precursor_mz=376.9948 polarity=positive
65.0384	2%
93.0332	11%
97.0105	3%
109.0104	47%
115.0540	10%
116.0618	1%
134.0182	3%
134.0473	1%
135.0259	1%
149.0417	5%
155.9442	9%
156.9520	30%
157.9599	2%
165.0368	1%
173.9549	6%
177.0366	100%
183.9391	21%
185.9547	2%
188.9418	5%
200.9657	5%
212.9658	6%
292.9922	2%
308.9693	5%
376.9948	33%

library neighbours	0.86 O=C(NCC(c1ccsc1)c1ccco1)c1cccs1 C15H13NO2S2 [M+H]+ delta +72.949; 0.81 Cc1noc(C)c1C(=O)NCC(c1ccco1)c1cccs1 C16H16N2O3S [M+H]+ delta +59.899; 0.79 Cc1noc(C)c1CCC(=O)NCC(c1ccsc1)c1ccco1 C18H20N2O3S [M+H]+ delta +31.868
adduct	[M+H]+
neutral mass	375.9881
formula	C16H13BrN2O2S
fragments	308.9693 C12H10BrN2OS+; 212.9658 C7H6BrN2O+; 183.9391 C6H3BrNO+; 177.0366 C10H9OS+; 156.9520 C5H4BrN+; 155.9442 C5H3BrN+; 109.0104 C6H5S+; 93.0332 C6H5O+
smiles	c1c(Br)cncc1C(=O)NCC(c1ccsc1)c1ccco1
instrument	Orbitrap ID-X
collision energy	stepped or merged NCE 20/30/60
